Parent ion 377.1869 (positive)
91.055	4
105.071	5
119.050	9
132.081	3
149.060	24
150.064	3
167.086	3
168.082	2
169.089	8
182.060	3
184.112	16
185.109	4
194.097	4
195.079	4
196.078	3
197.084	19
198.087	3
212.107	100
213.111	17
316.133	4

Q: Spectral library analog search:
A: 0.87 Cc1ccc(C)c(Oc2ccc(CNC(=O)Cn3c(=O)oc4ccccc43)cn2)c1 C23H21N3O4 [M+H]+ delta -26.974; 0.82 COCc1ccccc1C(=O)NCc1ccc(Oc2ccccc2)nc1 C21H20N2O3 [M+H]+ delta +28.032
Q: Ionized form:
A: [M+H]+
Q: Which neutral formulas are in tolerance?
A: C23H24N2O3 (+2.5 ppm), C10H27Cl2FN10 (+4.0 ppm), C12H30ClFN6O2S (-7.3 ppm); 76 CHNOPSFCl formulas within 10 ppm
Q: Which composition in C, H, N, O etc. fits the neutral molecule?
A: C23H24N2O3
Q: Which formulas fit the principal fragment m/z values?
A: 212.107 C14H14NO+, 197.084 C13H11NO+, 185.109 C12H13N2+, 184.112 C13H14N+, 169.089 C12H11N+, 149.060 C9H9O2+, 119.050 C8H7O+, 105.071 C8H9+
Q: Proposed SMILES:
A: c1ccc(COC)c(C(=O)NCc2ccc(Oc3cc(C)ccc3C)nc2)c1
Q: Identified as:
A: N-{[6-(2,5-dimethylphenoxy)pyridin-3-yl]methyl}-2-(methoxymethyl)benzamide
Q: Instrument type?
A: Bruker timsTOF Pro 2
Q: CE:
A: 40 eV
Q: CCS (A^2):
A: 197.6
